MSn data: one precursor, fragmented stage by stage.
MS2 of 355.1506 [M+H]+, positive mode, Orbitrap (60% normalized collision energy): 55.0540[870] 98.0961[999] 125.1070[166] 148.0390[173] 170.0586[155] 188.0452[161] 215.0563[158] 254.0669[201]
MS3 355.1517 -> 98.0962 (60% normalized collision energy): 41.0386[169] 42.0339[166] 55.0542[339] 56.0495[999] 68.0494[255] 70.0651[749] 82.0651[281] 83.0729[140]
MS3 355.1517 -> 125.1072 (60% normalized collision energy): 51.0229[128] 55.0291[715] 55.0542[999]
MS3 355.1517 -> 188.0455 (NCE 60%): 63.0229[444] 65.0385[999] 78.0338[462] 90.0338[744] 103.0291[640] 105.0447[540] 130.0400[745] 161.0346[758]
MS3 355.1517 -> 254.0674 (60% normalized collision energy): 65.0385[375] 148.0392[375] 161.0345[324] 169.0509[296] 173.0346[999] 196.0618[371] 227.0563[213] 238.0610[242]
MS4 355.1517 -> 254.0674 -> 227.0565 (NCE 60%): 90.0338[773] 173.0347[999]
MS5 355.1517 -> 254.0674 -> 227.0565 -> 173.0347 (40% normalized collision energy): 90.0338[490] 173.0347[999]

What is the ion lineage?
C17H19N6O3+ -(C11H7N5O3)-> C6H12N+
C17H19N6O3+ -(C5H11NO)-> C12H8N5O2+ -(CHN)-> C11H7N4O2+ -(C2H2N2)-> C9H5N2O2+
- Top-ranked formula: C17H18N6O3
- Propose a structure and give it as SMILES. CC1CCCN(c2nc3nonc3nc2Nc2ccc3c(c2)OCO3)C1
